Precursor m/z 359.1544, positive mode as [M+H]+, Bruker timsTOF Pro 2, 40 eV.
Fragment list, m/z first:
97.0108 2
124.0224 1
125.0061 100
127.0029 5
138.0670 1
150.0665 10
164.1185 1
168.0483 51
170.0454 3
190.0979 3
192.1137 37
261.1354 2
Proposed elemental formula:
C18H22N4O2S
Any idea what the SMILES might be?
C1C(c2ccnc(N3CCCC3)n2)OCCN1C(=O)c1ccc(C)s1
